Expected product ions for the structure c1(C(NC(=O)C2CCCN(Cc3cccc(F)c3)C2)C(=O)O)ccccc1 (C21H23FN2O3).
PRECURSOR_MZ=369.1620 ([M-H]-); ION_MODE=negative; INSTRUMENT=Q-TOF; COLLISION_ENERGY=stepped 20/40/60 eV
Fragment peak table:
- > 30 %: 325.172
- 5–30 %: 95.029; 188.108; 200.108; 305.165
- ≤ 5 %: 75.023; 162.092; 287.154
CCS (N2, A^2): 210.6
